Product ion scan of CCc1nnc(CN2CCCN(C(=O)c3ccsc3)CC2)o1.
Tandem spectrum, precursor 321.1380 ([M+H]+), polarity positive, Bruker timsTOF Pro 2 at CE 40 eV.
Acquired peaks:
# Big peaks
110.991 [C5H3OS+] / 180.049 [C9H10NOS+]
# Mid-size peaks
168.049 [C8H10NOS+] / 182.045 / 223.091 [C11H15N2OS+]
